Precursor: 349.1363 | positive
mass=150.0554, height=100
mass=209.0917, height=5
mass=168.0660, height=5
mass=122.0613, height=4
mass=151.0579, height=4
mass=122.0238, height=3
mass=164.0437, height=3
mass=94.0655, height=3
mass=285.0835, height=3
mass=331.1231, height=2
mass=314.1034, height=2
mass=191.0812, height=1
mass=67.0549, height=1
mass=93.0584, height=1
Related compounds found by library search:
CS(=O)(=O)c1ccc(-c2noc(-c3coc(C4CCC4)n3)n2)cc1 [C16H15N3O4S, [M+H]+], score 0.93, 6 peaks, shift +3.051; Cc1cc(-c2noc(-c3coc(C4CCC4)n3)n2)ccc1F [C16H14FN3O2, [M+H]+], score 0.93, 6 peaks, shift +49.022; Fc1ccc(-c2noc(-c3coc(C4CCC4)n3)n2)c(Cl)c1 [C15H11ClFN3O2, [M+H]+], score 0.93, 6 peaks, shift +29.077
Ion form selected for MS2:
[M+H]+
Neutral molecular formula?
C18H18F2N2O3
Enter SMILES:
O=C(c1coc(C2CCC2)n1)N1CC(O)CC1c1cc(F)ccc1F
Compound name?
1-(2-cyclobutyl-1,3-oxazole-4-carbonyl)-5-(2,5-difluorophenyl)pyrrolidin-3-ol
Instrument:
Bruker timsTOF Pro 2
Collision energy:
40 eV
Collision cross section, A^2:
179.6
